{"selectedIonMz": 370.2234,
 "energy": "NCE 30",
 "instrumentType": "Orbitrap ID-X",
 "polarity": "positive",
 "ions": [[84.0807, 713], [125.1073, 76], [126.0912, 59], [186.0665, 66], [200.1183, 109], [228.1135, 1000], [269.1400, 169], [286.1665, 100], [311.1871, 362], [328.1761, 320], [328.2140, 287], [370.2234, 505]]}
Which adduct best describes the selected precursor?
[M+H]+
Based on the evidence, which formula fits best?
C20H27N5O2
Groups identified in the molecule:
amide; pyridine; piperidine; pyrazole
Q: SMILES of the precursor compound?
C(C)(=O)NC1CCCN(C(=O)c2cc(C3CC3)nc3c2cnn3C(C)C)C1
